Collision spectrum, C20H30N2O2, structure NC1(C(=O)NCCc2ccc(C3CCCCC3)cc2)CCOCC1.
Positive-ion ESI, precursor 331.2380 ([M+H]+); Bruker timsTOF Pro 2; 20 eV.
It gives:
TALL [above 30% of base peak]: [100.0763 [C5H10NO+] 284.2016 [C19H26NO+] 314.2122 [C20H28NO2+] 331.2387 [C20H31N2O2+]]
MEDIUM [5-30%]: [187.1488 [C14H19+] 204.1752 [C14H22N+] 216.1754 [C15H22N+] 302.2118 [C19H28NO2+]]
